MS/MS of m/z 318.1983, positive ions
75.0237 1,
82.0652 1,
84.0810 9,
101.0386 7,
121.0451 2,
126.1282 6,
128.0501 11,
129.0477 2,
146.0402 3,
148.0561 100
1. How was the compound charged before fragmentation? [M+H]+
2. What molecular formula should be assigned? C18H24FN3O
3. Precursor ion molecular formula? C18H25FN3O+
4. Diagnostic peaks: 84.0810 = tetrahydropyridinium (piperidine type)
5. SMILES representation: CC(C)N1CCC(NC(=O)Cc2c[nH]c3cc(F)ccc23)CC1
6. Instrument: Bruker timsTOF Pro 2
7. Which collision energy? 60 eV
8. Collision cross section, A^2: 177.6
